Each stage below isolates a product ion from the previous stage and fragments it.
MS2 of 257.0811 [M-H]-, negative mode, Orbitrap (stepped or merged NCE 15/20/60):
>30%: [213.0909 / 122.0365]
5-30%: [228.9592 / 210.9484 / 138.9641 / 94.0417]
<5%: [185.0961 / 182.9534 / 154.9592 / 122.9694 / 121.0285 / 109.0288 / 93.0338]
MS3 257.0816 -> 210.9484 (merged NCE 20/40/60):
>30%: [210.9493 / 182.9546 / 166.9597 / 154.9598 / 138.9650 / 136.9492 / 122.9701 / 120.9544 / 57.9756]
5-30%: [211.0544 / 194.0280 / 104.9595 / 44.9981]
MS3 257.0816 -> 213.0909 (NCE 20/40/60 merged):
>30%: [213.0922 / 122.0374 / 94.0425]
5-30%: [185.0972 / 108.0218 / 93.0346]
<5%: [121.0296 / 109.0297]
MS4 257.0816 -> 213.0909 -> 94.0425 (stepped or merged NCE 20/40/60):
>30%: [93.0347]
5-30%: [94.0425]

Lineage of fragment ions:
C15H13O4- -(CO2)-> C14H13O2- -(C8H7O)-> C6H6O-
{"formula": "C15H14O4", "smiles": "Oc1cc(CC(=O)O)ccc1OCc1ccccc1"}
